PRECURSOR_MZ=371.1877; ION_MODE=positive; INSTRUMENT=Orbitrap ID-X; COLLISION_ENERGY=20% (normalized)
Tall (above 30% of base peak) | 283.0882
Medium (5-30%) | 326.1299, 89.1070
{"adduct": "[M+H]+", "neutral_mass": "370.1805", "formula": "C20H23FN4O2", "precursor_ion": "C20H24FN4O2+", "class": "Indoles and derivatives / Indolines", "smiles": "CCNCCNC(=O)c1c(C)[nH]c(C=C2C(=O)Nc3ccc(F)cc32)c1C", "name": "N-Desethyl Sunitinib"}
